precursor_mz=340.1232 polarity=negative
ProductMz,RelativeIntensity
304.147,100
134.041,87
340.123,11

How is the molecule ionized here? [M+Cl]-. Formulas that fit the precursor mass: C16H20FN3O2 (-0.5 ppm), C11H21ClFN7 (+2.3 ppm), C18H24ClNO (-2.8 ppm), C13H21F2N3O3 (-4.3 ppm); 13 CHNOPSFCl formulas within 5 ppm. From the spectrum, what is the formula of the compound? C16H20FN3O2. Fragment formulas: 304.147 C16H19FN3O2-, 134.041 C8H5FN-. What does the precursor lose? ClH (hydrogen chloride) to 304.147. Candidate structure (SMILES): O=C(NCCCN1CCOCC1)c1cc2cc(F)ccc2[nH]1. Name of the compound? 5-fluoro-N-(3-morpholin-4-ylpropyl)-1H-indole-2-carboxamide. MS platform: Orbitrap ID-X. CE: stepped or merged NCE 15/20/60.
